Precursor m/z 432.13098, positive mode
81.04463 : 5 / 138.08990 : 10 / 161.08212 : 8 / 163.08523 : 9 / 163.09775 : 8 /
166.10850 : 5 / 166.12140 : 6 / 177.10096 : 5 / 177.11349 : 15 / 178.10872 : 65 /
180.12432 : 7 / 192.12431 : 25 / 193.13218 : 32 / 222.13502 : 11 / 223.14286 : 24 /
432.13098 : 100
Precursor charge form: [M+H]+
Theoretical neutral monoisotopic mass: 431.1239
MolecularFormula: C17H20F3N5O3S
Note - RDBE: 9
Annotated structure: CN(C)c1nc(N2CCOCC2)ncc1NS(=O)(=O)c1cccc(C(F)(F)F)c1
Instrument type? Orbitrap ID-X, MSn scans merged into one pseudo-MS2
Which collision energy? merged NCE 20/40/45/60
